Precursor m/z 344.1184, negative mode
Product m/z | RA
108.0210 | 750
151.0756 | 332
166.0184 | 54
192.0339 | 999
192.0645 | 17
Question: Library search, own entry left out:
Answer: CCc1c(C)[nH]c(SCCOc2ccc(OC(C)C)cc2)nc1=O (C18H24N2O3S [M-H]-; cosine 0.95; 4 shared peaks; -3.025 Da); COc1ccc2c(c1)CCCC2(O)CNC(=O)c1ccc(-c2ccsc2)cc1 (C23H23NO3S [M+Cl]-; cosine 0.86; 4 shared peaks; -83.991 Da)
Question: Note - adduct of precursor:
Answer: [M-H]-
Question: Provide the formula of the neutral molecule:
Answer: C16H19N5O2S
Question: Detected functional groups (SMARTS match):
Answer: thioether; benzene ring; imidazole; pyrimidine
Question: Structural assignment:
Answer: CCCOc1ccc(OCCSc2nc3ncnc(N)c3[nH]2)cc1
Question: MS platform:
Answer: Orbitrap ID-X
Question: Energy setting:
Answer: NCE 30%
